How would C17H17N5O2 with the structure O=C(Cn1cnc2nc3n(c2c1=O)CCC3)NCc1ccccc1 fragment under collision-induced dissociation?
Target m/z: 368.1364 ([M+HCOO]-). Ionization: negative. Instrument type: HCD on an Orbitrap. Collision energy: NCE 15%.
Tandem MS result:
44.9976 100
322.1297 74 C17H16N5O2-
61.9877 37
